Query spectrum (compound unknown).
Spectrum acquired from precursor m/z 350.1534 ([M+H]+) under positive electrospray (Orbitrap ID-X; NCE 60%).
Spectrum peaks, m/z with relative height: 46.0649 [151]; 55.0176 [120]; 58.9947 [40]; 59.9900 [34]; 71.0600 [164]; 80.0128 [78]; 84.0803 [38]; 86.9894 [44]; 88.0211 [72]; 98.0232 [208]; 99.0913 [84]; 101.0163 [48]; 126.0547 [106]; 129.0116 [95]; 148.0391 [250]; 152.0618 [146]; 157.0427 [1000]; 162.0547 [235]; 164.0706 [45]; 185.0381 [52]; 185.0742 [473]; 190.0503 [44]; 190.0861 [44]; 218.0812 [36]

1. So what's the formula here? C17H23N3O3S
2. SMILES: CCN=C1SC(C(=O)Nc2cccc(OCC)c2)CC(=O)N1CC
